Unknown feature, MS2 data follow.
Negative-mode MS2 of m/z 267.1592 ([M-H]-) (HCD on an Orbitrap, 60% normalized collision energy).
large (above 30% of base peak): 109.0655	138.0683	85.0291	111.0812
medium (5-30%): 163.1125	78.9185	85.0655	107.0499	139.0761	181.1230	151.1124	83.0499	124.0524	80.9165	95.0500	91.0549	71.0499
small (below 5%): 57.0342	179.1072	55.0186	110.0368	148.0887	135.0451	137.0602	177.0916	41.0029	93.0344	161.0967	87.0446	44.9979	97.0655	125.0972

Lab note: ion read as [M-H]-, so M = 267.1592 + 1.0073 = 268.1665 Da.
Q: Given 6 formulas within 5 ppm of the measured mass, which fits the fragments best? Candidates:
C9H25N4O3P +0.2 ppm, 62%
C8H21FN6O3 +2.1 ppm, 64%
C15H24O4 -3.7 ppm, 94%
Fragment-based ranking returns C15H24O4; error = -3.7 ppm, RDBE = 4.
Reading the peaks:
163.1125 C11H15O-, loss of C4H8O3
138.0683 C8H10O2-, loss of C7H13O2
111.0812 C7H11O-, loss of C8H12O3
109.0655 C7H9O-, loss of C8H14O3
85.0291 C4H5O2-, loss of C11H18O2
Structural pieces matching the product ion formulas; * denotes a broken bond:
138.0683 *C(=O)C1(*)CCC(C)C(=O)C1
111.0812 *C1(*)CCC(C)C(=O)C1
109.0655 *C1(*)CCC(C)C(=O)C1
85.0291 *C(C)CC(=O)O
This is Acoric acid (C15H24O4): CC(C)C(=O)C1(C(C)CC(=O)O)CCC(C)C(=O)C1
Found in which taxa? Solanum lycopersicum
